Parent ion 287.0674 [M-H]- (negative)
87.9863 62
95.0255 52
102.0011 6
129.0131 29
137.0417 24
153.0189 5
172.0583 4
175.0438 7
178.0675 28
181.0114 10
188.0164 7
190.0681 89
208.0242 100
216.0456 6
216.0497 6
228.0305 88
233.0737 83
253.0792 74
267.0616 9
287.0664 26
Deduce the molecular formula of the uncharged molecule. C12H14F2N2O2S
SMILES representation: CC(NC(=O)CSCC(N)=O)c1ccc(F)cc1F
Which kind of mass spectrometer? Bruker timsTOF Pro 2
Energy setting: 20 eV
CCS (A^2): 162.6
